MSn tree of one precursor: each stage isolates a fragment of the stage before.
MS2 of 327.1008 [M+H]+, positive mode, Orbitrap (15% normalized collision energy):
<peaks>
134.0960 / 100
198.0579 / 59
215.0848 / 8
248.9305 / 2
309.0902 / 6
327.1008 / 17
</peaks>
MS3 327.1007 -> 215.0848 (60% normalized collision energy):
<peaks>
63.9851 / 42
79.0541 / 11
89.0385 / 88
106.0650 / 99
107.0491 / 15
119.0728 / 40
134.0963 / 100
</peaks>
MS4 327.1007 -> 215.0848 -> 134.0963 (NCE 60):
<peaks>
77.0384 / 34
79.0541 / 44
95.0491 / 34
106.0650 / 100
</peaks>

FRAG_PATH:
C14H19N2O5S+ -(C5H4O3)-> C9H15N2O2S+
Molecular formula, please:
C14H18N2O5S
Structure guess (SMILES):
CCNS(=O)(=O)c1ccc(CNC(=O)C2(C(=O)O)CC2)cc1
